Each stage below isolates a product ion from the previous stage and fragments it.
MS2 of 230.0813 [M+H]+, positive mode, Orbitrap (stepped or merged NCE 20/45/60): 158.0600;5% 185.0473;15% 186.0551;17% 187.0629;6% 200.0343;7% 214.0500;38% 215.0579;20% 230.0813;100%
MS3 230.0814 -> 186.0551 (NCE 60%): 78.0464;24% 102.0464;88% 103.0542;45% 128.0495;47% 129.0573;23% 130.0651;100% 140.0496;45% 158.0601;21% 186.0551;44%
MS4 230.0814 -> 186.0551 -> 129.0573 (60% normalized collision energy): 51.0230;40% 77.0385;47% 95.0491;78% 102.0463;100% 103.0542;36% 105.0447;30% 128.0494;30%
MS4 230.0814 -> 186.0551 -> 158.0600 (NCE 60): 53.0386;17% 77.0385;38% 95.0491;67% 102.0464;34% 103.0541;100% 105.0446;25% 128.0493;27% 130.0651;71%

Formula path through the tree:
C13H12NO3+ -(C2H4O)-> C11H8NO2+ -(CO)-> C10H8NO+
Q: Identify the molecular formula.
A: C13H11NO3
Q: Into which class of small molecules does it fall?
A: Furanoquinolines
Q: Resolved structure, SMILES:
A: COc1ccc2nc3occc3c(OC)c2c1
Q: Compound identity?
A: Pteleine
